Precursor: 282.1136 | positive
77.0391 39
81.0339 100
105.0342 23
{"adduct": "[M+H]+", "formula": "C17H15NO3", "fragments": "105.0342 C7H5O+, 81.0339 C5H5O+, 77.0391 C6H5+", "smiles": "O=C(c1ccccc1)N(Cc1ccco1)Cc1ccco1", "instrument": "Bruker timsTOF Pro 2", "collision_energy": "60 eV"}
